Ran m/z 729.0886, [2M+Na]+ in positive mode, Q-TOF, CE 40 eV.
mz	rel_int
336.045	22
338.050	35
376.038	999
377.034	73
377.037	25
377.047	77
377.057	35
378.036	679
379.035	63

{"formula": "C16H16ClNO4S"}
